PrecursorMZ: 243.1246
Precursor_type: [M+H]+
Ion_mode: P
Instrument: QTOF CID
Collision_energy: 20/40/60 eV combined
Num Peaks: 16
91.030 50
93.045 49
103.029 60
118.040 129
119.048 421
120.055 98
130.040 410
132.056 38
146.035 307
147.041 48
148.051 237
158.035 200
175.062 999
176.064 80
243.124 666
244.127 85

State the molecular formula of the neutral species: C13H14N4O. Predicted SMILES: c1nccn2ncc(C(=O)N3CCC34CCC4)c12.
